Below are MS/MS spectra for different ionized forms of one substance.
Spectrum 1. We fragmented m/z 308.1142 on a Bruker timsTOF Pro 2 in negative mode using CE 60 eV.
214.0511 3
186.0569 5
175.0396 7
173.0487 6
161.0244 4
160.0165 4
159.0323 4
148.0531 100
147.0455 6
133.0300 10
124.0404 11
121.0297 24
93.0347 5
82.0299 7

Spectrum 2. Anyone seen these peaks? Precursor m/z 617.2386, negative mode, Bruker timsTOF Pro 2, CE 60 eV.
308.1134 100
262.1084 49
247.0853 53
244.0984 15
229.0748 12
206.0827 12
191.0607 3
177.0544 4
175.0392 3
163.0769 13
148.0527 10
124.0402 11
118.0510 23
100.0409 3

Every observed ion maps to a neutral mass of 309.1215 from 308.1142 as [M-H]-; 309.1229 from 617.2386 as [2M-H]-.
- What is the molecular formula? C15H19NO6
- Interpreted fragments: from the [2M-H]- precursor, 308.1134 C15H18NO6-, 262.1084 C14H16NO4-, 244.0984 C14H14NO3-, 163.0769 C10H11O2-, 118.0510 C4H8NO3-
- 2D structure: COc1ccc2c(c1)CC(C(=O)NCC(C)(O)C(=O)O)CO2
